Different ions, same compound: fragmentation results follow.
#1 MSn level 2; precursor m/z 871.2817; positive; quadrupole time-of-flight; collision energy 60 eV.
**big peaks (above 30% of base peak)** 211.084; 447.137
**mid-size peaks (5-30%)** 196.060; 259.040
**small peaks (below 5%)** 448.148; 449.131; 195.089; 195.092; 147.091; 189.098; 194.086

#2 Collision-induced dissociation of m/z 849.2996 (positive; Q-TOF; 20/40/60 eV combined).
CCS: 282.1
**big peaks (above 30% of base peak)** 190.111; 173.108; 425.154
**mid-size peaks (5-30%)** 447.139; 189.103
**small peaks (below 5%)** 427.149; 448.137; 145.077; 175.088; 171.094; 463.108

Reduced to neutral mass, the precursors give 424.1462 from 871.2817 as [2M+Na]+; 424.1462 from 849.2996 as [2M+H]+.
- Formula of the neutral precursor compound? C23H24N2O4S
- Dominant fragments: from the [2M+H]+ precursor, 190.111 C11H14N2O+; 189.103 C11H13N2O+; 173.108 C11H13N2+
- SMILES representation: CCOc1ccc(S(=O)(=O)N2CCCc3cccc(NC(C)=O)c32)c2ccccc12
